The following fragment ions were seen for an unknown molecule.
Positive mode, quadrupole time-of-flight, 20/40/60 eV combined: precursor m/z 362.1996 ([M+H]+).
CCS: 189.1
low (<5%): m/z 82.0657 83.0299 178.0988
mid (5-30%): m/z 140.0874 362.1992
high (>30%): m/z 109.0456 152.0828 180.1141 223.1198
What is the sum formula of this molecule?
C18H24FN5O2
Tentative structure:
CN(Cc1ccc(F)cc1)C(=O)NCCCn1nc2n(c1=O)CCCC2
